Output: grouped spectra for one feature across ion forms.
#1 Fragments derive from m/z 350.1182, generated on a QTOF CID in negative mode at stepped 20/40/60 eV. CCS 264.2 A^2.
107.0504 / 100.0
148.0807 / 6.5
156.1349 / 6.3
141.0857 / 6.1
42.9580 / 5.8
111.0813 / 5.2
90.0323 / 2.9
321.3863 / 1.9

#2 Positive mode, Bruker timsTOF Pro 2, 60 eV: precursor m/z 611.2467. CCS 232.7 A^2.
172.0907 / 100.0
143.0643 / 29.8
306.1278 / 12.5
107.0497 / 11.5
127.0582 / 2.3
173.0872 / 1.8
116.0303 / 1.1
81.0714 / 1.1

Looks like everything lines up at 305.1200 from 350.1182 as [M+HCOO]-, 305.1197 from 611.2467 as [2M+H]+ neutral.
{"formula": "C15H19N3O2S", "fragments": "from the [M+HCOO]- precursor, 107.0504 C7H7O-", "smiles": "CC(C)(C)c1nnc(CNC(=O)Cc2cccc(O)c2)s1"}
